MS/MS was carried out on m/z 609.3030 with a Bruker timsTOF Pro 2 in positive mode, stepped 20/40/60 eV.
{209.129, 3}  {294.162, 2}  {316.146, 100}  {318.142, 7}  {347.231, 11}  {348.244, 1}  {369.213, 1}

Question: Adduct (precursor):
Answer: [2M+Na]+
Question: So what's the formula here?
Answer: C15H23N3OS
Question: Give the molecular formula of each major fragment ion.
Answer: 316.146 C15H23N3NaOS+
Question: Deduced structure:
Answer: CCn1cc(C(=O)N2CCSC3(CCCCC3)C2)cn1
